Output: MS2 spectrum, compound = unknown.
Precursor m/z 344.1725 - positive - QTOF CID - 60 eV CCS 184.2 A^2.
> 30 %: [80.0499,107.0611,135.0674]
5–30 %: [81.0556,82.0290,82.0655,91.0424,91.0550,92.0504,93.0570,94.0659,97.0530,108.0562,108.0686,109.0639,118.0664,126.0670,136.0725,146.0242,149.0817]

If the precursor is [M+H]+, then M = 344.1725 - 1.0073 = 343.1652 Da.
With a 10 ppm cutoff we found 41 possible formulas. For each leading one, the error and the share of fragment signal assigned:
C17H21N5O3 +2.3 ppm, 96%
C12H22ClN9O +4.8 ppm, 94%
C11H22N9O2P +5.3 ppm, 96%
C12H19F2N9O -8.3 ppm, 94%
Candidate C17H21N5O3 preferred (+2.3 ppm, RDBE 10); candidates such as C11H22N9O2P achieve the same coverage only with more heteroatom kinds.
Sub-formulas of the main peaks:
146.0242 C8H4NO2+, loss of C9H18N4O
135.0674 C6H7N4+, loss of C11H15NO3
126.0670 C5H8N3O+, loss of C12H14N2O2
109.0639 C7H9O+, loss of C10H13N5O2
108.0686 C6H8N2+, loss of C11H14N3O3
107.0611 C6H7N2+, loss of C11H15N3O3
92.0504 C6H6N+, loss of C11H16N4O3
91.0424 C6H5N+, loss of C11H17N4O3
80.0499 C5H6N+, loss of C12H16N4O3
Fragmentation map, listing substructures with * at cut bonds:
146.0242 *Oc1ccc(C#N)cc1OC
135.0674 *C1CN(*)CC1c1c[nH]nn1
126.0670 *C(OC)C(*)c1c[nH]nn1
109.0639 *c1ccc(*)c(OC)c1
ID: COc1cc(C#N)ccc1OCCN1CC(OC)C(c2c[nH]nn2)C1  FORMULA: C17H21N5O3
